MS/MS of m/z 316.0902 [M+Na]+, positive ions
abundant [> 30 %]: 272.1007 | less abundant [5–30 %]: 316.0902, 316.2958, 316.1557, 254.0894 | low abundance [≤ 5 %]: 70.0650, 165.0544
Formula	C13H15N3O5
Fragments	272.1007 C12H15N3NaO3+, 254.0894 C12H13N3NaO2+, 70.0650 C4H8N+
Class	Benzenoids / Benzene and substituted derivatives
Np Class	Alkaloids; Anthranilic acid alkaloids; Anthranillic acid derivatives
Groups	carboxylic acid; amide; benzene ring
Name	3-[[1-(2-carbamoylanilino)-1-oxopropan-2-yl]amino]-3-oxopropanoic acid
Smiles	CC(NC(=O)CC(=O)O)C(=O)Nc1ccccc1C(N)=O
Reported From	Penicillium chrysogenum
Instrument	Orbitrap ID-X, MSn scans merged into one pseudo-MS2
Collision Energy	NCE 20/30/40/60 merged
